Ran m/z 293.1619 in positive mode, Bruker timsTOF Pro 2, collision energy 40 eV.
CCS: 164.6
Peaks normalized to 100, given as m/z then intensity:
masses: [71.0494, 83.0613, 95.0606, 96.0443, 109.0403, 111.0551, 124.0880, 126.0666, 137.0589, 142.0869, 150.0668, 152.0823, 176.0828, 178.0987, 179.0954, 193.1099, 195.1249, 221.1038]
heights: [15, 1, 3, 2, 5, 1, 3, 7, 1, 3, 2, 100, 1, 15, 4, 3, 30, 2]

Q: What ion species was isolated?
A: [M+H]+
Q: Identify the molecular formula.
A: C14H20N4O3
Q: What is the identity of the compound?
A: 4-methoxy-2-{4-[(2S)-oxolane-2-carbonyl]piperazin-1-yl}pyrimidine
Q: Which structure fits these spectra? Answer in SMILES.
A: COc1ccnc(N2CCN(C(=O)C3CCCO3)CC2)n1
